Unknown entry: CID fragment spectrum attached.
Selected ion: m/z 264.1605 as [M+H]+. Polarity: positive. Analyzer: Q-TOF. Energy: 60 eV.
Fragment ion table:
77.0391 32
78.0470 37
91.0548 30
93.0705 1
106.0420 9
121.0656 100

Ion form [M+H]+; neutral M computed as 264.1605 - 1.0073 = 263.1532.
Note: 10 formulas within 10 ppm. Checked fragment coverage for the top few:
C12H22FNO4 -0.2 ppm, 85%
C15H21NO3 +4.1 ppm, 100%
C8H18FN7O2 +10.0 ppm, 85%
Of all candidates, C15H21NO3 explains the product ions best (+4.1 ppm, RDBE 6).
Main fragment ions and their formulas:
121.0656 C8H9O+, loss of C7H13NO2; methoxybenzyl
106.0420 C7H6O+, loss of C8H16NO2
91.0548 C7H7+, loss of C8H15NO3; benzyl/tropylium
78.0470 C6H6+, loss of C9H16NO3
77.0391 C6H5+, loss of C9H17NO3; phenyl
The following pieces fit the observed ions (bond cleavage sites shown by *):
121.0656 *Cc1ccc(OC)cc1
106.0420 *c1ccc(OC)cc1
91.0548 *Cc1ccc(*)cc1
78.0470 *c1ccc(*)cc1
Confirmed: COc1ccc(CN(C)C(=O)C2OCCC2C)cc1 (C15H21NO3).
